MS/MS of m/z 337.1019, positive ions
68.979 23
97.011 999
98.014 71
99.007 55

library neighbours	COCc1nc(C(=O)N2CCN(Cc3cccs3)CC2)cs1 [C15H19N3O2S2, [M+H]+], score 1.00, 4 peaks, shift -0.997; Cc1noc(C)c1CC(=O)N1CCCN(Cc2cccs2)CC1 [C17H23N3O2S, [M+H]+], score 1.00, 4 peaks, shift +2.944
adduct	[M+H]+
formula	C16H17FN2O3S
fragments	99.007 C4H3O3+, 97.011 C5H5S+
groups	amide, methoxy, carbamate, benzene ring, thiophene, aryl fluoride
smiles	COC(=O)NCCC(=O)N(Cc1cccs1)c1ccc(F)cc1
instrument	Bruker timsTOF Pro 2
collision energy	60 eV
ccs	173.5
